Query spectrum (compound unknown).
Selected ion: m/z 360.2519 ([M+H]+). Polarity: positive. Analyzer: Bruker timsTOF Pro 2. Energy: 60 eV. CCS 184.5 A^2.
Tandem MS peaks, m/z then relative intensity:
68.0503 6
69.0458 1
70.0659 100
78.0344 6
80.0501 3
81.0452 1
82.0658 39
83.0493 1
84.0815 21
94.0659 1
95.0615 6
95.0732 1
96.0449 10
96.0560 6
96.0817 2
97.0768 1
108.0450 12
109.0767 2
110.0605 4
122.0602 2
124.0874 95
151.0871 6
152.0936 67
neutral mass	359.2434
precursor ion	C18H30N7O+
fragments	152.0936 C6H10N5+, 124.0874 C6H10N3+, 84.0815 C5H10N+, 82.0658 C5H8N+, 70.0659 C4H8N+
diagnostic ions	70.0659 = pyrrolinium (proline/pyrrolidine immonium)
formula	C18H29N7O
rdbe	8
groups	tertiary amine; pyridine; pyrrolidine
smiles	CN(C)Cc1cc(OC2CCN(Cc3nnnn3C(C)(C)C)C2)ccn1
